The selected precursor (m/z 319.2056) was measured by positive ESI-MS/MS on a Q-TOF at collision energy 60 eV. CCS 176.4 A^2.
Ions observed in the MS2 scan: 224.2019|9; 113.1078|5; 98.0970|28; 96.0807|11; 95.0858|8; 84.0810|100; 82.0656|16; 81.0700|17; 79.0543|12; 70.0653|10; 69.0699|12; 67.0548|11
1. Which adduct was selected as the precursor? [M+H]+
2. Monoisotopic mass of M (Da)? 318.1977
3. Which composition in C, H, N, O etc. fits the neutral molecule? C15H30N2O3S
4. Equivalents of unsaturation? 2
5. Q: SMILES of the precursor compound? CS(=O)(=O)NC1CCCN(CCCCC2CCOCC2)C1
6. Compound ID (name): N-{1-[4-(oxan-4-yl)butyl]piperidin-3-yl}methanesulfonamide
